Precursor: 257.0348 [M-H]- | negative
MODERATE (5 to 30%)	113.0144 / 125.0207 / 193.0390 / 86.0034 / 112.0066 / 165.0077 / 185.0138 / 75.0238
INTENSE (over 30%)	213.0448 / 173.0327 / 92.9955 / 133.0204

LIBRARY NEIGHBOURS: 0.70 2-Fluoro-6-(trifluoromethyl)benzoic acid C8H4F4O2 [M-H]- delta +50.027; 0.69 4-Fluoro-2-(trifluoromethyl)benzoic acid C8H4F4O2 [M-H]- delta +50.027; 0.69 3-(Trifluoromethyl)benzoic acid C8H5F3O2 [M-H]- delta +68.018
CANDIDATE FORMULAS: C8H16ClO5P (-1.2 ppm), C9H3FN8O (+2.7 ppm), C8H7F5N2O2 (-2.7 ppm); 19 CHNOPSFCl formulas within 5 ppm
FORMULA: C8H7F5N2O2
FRAGMENTS: 213.0448 C7H6F5N2-, 193.0390 C7H5F4N2-, 173.0327 C7H4F3N2-
NEUTRAL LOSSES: CO2 (carbon dioxide) to 213.0448
SMILES: CCn1nc(C(F)(F)F)c(C(=O)O)c1C(F)F
INSTRUMENT: Orbitrap ID-X, MSn scans merged into one pseudo-MS2
COLLISION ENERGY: merged NCE 15/20/40/60
